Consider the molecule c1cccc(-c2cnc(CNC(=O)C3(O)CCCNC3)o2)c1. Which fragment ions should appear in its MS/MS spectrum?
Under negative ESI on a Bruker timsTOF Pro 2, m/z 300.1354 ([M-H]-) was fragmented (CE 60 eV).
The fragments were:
mz <- c(171.055, 146.061, 144.045, 126.034, 119.050, 115.044, 102.035, 95.025, 94.030, 65.999)
rel_int <- c(6, 3, 65, 46, 23, 10, 100, 5, 2, 58)
assignment <- c("C10H7N2O-", "C9H8NO-", "C9H6NO-", "C9H4N-", NA, "C8H5N-", NA, "C4H3N2O-", "C5H4NO-", "C3NO-")
